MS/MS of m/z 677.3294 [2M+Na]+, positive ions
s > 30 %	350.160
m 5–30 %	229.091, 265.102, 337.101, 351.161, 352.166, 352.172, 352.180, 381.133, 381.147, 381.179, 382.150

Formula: C17H21N5O2
Fragments: 350.160 C17H21N5NaO2+
Name: N-{1-[(prop-2-en-1-yl)carbamoyl]cyclohexyl}imidazo[1,2-a]pyrimidine-2-carboxamide
Smiles: C=CCNC(=O)C1(NC(=O)c2cn3cccnc3n2)CCCCC1
Instrument: Bruker timsTOF Pro 2
Collision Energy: 40 eV
Ccs: 258.1
